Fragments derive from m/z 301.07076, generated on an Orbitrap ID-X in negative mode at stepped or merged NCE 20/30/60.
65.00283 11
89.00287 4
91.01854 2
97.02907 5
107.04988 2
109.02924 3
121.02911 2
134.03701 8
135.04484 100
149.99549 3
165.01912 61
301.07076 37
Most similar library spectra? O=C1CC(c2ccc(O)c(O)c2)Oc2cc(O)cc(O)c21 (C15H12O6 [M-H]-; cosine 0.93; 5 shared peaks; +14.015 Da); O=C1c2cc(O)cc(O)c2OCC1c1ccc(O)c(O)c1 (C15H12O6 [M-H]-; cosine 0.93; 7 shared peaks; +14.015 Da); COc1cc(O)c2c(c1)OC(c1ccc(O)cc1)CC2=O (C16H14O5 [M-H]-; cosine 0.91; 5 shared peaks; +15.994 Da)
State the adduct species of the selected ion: [M-H]-
Which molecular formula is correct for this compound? C16H14O6
Natural-product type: Shikimates and Phenylpropanoids / Flavonoids / Flavanones
Resolved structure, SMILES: COc1cc(O)c2c(c1)OC(c1cc(O)cc(O)c1)CC2=O
Best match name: Blumeatin
Natural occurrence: Vitex agnus-castus, Dodonaea viscosa
